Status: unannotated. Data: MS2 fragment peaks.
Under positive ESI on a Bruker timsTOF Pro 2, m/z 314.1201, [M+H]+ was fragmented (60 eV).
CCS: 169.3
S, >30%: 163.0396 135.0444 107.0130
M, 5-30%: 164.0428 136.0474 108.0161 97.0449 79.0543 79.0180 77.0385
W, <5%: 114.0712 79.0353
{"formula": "C15H17F2NO4", "rdbe": "7", "smiles": "O1CCOc2cc(C(=O)N3CCC(O)(C(F)F)CC3)ccc21"}
